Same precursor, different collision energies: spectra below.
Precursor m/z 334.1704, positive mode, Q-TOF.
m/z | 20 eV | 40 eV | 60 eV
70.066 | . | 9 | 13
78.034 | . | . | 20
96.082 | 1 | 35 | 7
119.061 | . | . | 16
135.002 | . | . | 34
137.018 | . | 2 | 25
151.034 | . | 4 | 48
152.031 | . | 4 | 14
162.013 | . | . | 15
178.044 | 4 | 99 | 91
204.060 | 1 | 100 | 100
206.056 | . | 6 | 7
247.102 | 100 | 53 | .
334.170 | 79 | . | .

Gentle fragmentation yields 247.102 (C12H15N4S+) as the main ion, while stronger fragmentation makes 204.060 (C10H10N3S+) the main ion.
What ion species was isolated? [M+H]+
Identify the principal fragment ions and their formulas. 247.102 C12H15N4S+, 204.060 C10H10N3S+, 178.044 C8H8N3S+, 162.013 C7H4N3S+, 152.031 C6H6N3S+, 137.018 C6H5N2S+, 135.002 C6H3N2S+, 119.061 C7H7N2+
Q: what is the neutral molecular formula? C16H23N5OS
What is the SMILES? CC(C)NC(=O)C(C)N1CCN(c2nc3cccnc3s2)CC1
Any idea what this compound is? N-(propan-2-yl)-2-(4-{[1,3]thiazolo[5,4-b]pyridin-2-yl}piperazin-1-yl)propanamide
